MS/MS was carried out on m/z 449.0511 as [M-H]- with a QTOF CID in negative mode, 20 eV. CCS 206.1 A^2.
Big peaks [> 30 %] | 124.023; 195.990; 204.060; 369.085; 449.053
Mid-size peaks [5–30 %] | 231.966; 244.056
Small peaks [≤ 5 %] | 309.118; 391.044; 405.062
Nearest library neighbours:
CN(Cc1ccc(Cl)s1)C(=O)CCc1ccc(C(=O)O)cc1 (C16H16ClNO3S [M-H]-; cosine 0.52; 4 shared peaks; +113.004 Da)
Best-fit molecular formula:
C19H19ClN4O3S2
m/z 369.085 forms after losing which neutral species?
CHClO2
Rings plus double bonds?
12
Candidate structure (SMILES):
Cc1ccc(-c2nnc(SCC(=O)N(C)Cc3ccc(Cl)s3)n2CC(=O)O)cc1
